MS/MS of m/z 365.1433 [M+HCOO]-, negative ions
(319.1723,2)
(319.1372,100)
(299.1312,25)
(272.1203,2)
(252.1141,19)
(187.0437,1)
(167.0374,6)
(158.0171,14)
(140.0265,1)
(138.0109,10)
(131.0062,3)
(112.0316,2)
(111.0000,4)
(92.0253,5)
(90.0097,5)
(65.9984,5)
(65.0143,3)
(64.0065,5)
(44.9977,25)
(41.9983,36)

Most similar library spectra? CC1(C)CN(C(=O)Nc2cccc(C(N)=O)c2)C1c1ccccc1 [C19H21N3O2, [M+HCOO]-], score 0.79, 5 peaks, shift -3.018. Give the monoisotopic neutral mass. 320.1449. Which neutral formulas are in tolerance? C16H18F2N4O (+0.7 ppm), C12H23F3O6 (+1.3 ppm), C8H22F2N6O3S (+2.8 ppm), C11H18F6N4 (+4.8 ppm); 19 CHNOPSFCl formulas within 5 ppm. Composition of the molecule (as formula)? C16H18F2N4O. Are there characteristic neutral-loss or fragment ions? 41.9983 = cyanate. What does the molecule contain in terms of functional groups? urea, benzene ring, pyrazole. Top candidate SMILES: Cc1ccccc1CC1CN(C(=O)Nc2cnn(C(F)F)c2)C1. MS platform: Orbitrap ID-X, MSn scans merged into one pseudo-MS2. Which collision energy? stepped or merged NCE 15/20/40/60.
